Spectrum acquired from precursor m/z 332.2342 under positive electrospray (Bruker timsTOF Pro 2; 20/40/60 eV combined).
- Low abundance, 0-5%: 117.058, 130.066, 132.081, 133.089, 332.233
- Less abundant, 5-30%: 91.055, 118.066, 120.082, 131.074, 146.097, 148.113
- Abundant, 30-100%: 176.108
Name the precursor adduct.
[M+H]+
What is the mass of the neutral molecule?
331.2260
Give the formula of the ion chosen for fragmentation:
C19H30N3O2+
Which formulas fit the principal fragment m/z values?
176.108 C11H14NO+; 146.097 C10H12N+; 118.066 C8H8N+
m/z 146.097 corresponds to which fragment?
C10H12N+
Assign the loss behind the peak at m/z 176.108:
C8H16N2O
Peaks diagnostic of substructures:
91.055 = benzyl/tropylium
Suggest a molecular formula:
C19H29N3O2
Number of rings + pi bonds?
7
Which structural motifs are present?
secondary amine, tertiary amine, aniline nitrogen, benzene ring, morpholine
SMILES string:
c1ccc(N2CCOCC2)c(CNCC2CN(C3CC3)CCO2)c1
Molecule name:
[(4-cyclopropylmorpholin-2-yl)methyl]({[2-(morpholin-4-yl)phenyl]methyl})amine
